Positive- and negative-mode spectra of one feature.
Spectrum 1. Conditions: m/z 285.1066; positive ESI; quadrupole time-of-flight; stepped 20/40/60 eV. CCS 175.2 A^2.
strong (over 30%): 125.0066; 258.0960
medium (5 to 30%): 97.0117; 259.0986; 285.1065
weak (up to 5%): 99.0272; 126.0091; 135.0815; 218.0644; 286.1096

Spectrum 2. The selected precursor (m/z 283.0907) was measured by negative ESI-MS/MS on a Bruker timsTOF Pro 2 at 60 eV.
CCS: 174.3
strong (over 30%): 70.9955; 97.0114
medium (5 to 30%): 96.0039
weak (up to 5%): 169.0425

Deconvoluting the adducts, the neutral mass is 284.0993 from 285.1066 as [M+H]+, 284.0980 from 283.0907 as [M-H]-.
1. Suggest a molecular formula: C16H16N2OS
2. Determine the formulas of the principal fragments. from the [M-H]- precursor, 97.0114 C5H5S-; 96.0039 C5H4S-
3. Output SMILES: Cc1ccsc1C(=O)Nc1ccc(C(C)(C)C#N)cc1
